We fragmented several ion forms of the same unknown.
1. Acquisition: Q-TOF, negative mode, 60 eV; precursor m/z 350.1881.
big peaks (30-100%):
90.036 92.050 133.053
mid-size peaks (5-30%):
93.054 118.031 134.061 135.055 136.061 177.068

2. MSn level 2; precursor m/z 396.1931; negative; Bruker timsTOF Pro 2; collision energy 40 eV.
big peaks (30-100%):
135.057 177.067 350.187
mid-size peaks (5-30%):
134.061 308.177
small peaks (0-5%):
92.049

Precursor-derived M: 351.1954 from 350.1881 as [M-H]-; 351.1949 from 396.1931 as [M+HCOO]-.
Which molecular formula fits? C21H25N3O2. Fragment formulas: from the [M+HCOO]- precursor, 350.187 C21H24N3O2-; 308.177 C19H22N3O-; 177.067 C9H9N2O2-; 135.057 C7H7N2O-; 134.061 C8H8NO-. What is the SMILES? CC(=O)Nc1cccc(C(=O)NCc2ccccc2CN2CCCC2)c1.
